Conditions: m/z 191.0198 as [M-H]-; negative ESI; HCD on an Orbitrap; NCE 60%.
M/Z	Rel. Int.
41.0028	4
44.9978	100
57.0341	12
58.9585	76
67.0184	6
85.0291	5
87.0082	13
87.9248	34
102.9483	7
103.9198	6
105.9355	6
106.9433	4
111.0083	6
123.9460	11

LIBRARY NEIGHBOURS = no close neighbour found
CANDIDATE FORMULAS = C6H8O7 (+0.4 ppm), C7H7ClF2N2 (+2.6 ppm), C7H12O2S2 (-4.1 ppm)
FORMULA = C6H8O7
